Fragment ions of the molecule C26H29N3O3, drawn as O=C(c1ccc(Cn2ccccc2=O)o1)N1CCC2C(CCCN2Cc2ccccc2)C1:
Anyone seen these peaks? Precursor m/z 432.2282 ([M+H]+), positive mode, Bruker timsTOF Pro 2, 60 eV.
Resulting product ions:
strong (>30%): 91.054 [C7H7+]
medium (5-30%): 81.034 [C5H5O+] 186.128 [C13H16N+]
weak (<5%): 94.065 [C6H8N+] 96.081 [C6H10N+] 109.029 [C6H5O2+] 120.081 [C8H10N+] 122.097 [C8H12N+] 137.108 [C8H13N2+] 165.104 [C9H13N2O+] 172.113 [C12H14N+] 184.113 [C13H14N+]
Ion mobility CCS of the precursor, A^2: 196.2
